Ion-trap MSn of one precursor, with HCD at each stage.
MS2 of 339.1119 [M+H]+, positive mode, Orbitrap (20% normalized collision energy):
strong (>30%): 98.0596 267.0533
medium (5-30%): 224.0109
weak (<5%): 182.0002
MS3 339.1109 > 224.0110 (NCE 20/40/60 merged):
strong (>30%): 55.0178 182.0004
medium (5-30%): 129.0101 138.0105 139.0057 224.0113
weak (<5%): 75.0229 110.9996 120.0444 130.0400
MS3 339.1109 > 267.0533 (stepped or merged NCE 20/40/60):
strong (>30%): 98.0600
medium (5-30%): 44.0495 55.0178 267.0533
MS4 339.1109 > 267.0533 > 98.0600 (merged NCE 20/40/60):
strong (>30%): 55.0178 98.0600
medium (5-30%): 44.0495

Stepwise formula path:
C16H20ClN2O4+ -(C6H13NO)-> C10H7ClNO3+
C16H20ClN2O4+ -(C4H8O)-> C12H12ClN2O3+ -(C7H4ClNO2)-> C5H8NO+
{"formula": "C16H19ClN2O4", "smiles": "CC1(C)COCCN1C(=O)CCn1c(=O)oc2cc(Cl)ccc21"}
